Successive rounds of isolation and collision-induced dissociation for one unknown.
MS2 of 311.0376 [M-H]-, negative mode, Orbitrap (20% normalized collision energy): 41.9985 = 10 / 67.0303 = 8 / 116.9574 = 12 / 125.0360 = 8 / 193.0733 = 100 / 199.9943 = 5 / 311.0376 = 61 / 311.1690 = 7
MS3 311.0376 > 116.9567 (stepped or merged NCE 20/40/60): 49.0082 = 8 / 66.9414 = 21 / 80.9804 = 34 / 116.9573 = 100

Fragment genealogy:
C12H12ClN4O2S- -(C8H10N4O2)-> C4H2ClS-
From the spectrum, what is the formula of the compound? C12H13ClN4O2S. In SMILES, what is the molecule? CC(Cn1cccn1)(NC(=O)c1cscc1Cl)C(N)=O. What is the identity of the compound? 2-[(4-chlorothiophen-3-yl)formamido]-2-methyl-3-(1H-pyrazol-1-yl)propanamide.
